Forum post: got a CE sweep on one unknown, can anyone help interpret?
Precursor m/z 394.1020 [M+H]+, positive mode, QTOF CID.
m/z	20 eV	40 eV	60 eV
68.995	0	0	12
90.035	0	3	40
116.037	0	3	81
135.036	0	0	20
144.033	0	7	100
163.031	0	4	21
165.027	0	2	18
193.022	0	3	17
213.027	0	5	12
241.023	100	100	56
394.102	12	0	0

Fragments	241.023 C10H4F3N2O2+; 213.027 C9H4F3N2O+; 116.037 C7H4N2+; 68.995 CF3+
Formula	C18H14F3N3O4
Smiles	COc1ccc(OC)c(NC(=O)c2ccc(-c3noc(C(F)(F)F)n3)cc2)c1
